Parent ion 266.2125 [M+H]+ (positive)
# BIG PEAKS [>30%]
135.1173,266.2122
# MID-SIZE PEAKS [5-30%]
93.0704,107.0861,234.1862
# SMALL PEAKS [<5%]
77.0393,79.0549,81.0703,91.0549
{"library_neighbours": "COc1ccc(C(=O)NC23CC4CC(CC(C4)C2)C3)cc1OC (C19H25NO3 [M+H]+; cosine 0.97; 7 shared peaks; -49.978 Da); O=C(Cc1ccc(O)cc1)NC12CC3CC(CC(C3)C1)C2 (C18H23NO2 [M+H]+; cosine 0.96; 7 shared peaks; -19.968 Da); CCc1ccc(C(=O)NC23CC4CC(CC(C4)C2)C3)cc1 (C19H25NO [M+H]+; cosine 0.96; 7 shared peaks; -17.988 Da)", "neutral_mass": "265.2042", "formula": "C16H27NO2", "fragments": "234.1862 C15H24NO+, 135.1173 C10H15+, 107.0861 C8H11+, 93.0704 C7H9+, 79.0549 C6H7+", "neutral_losses": "CH4O (methanol) to 234.1862", "smiles": "CCC(COC)NC(=O)C12CC3CC(CC(C3)C1)C2", "instrument": "Bruker timsTOF Pro 2", "collision_energy": "stepped 20/40/60 eV", "ccs": "163.7"}
